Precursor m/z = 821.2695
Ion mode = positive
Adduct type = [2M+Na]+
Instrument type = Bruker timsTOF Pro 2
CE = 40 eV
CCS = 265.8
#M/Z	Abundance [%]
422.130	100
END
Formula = C21H19F2N3O3
Precursor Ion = C42H38F4N6NaO6+
